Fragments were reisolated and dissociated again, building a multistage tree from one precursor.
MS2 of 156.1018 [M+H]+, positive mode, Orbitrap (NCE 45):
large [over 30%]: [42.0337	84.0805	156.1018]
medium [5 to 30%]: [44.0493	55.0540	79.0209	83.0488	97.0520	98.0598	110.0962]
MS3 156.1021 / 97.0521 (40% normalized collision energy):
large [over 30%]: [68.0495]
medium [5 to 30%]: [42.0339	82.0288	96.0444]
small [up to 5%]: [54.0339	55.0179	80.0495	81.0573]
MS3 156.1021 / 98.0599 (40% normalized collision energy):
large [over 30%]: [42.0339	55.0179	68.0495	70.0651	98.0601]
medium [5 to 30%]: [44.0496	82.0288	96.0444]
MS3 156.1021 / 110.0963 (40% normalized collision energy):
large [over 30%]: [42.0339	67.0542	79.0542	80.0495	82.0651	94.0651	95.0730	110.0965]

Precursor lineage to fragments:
C8H14NO2+, minus C3H7O gives C5H7NO+
C8H14NO2+, minus C3H6O gives C5H8NO+
C8H14NO2+, minus CH2O2 gives C7H12N+
1. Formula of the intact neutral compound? C8H13NO2
2. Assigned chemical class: Oxazinanes / Morpholines
3. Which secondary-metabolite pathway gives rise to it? Alkaloids / Ornithine alkaloids
4. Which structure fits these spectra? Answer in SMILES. CN1C2CC(O)CC1C1OC12
5. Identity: Scopine
6. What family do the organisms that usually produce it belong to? Solanaceae
